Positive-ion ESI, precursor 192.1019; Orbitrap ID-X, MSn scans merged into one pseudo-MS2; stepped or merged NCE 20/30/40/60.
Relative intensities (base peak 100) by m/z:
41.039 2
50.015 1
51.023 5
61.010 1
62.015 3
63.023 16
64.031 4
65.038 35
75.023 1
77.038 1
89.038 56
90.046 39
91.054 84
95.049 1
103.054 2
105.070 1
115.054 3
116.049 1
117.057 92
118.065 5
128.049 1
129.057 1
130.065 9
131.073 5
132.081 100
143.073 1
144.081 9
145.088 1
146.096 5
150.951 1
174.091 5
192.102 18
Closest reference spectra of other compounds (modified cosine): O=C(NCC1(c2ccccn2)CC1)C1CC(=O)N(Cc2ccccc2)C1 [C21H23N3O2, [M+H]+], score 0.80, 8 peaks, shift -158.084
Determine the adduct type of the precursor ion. [M+H]+
Possible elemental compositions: C11H13NO2 (0.0 ppm), C6H14ClN5 (+4.5 ppm)
Composition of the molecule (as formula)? C11H13NO2
Major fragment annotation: 132.081 C9H10N+, 117.057 C8H7N+, 91.054 C7H7+
Determine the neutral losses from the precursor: C2H4O2 (acetic acid) to 132.081
Substructure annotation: carboxylic acid, aniline nitrogen, benzene ring
Output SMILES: CN1CC(CC(=O)O)c2ccccc21
Putative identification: 2-(1-methyl-2,3-dihydro-1H-indol-3-yl)acetic acid
